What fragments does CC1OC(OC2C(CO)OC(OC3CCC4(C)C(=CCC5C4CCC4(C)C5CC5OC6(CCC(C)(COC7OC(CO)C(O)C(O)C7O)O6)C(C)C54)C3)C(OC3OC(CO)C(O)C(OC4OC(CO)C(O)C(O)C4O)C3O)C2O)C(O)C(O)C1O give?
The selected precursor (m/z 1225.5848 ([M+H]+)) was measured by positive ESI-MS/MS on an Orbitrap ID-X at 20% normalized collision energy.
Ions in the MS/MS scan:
# LARGE [>30%]
413.305 431.316
# MEDIUM [5-30%]
85.028 [C4H5O2+] 129.054 [C6H9O3+] 147.065 [C6H11O4+] 271.205 309.118 [C12H21O9+]
